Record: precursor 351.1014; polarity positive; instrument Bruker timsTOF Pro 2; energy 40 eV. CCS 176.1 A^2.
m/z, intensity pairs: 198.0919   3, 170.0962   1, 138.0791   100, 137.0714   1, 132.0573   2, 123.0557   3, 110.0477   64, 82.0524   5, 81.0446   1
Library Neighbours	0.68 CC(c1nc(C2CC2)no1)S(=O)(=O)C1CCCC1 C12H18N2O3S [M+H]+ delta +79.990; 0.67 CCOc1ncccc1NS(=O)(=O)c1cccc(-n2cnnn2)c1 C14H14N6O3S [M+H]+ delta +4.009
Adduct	[M+H]+
Neutral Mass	350.0936
Candidate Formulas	C10H17F3N2O8 (+1.2 ppm), C16H18N2O5S (+1.4 ppm), C15H19N4O2PS (-7.2 ppm), C12H19F4O5P (+10.0 ppm); 114 CHNOPSFCl formulas within 10 ppm
Formula	C16H18N2O5S
Fragments	138.0791 C7H10N2O+, 123.0557 C6H7N2O+, 110.0477 C5H6N2O+, 82.0524 C4H6N2+
Groups	carboxylic acid, sulfonamide, benzene ring, pyridine
Smiles	CCn1cccc(NS(=O)(=O)c2cc(C)c(C)c(C(=O)O)c2)c1=O
